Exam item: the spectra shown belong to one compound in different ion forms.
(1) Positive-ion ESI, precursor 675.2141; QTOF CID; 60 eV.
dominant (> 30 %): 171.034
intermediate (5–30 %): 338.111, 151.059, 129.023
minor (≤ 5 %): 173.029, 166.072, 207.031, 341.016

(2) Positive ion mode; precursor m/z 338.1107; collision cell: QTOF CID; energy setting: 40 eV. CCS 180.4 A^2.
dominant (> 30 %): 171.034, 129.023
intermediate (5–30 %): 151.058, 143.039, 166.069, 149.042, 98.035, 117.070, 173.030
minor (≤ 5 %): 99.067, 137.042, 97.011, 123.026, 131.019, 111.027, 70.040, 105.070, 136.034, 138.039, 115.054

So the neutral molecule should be 337.1034 from 675.2141 as [2M+H]+; 337.1034 from 338.1107 as [M+H]+.
formula: C14H19N5OS2
fragments: from the [2M+H]+ precursor, 171.034 C5H7N4OS+; 151.059 C9H11S+; 129.023 C3H5N4S+
smiles: CCC1c2ccsc2CCN1C(=O)CSc1nnc(N)n1C
